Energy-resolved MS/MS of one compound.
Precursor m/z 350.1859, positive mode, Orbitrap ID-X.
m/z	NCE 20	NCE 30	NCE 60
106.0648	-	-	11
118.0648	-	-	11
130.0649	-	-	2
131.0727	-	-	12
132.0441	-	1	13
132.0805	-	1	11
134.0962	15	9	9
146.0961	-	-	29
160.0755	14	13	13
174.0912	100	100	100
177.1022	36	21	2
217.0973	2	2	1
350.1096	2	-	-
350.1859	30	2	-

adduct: [M+H]+
fragments: 177.1022 C10H13N2O+; 174.0912 C11H12NO+; 160.0755 C10H10NO+; 146.0961 C10H12N+; 134.0962 C9H12N+; 132.0805 C9H10N+; 132.0441 C8H6NO+; 131.0727 C9H9N+
formula: C21H23N3O2
smiles: c1cc(C)ccc1N1CC(NC(=O)N2CCCc3ccccc32)CC1=O
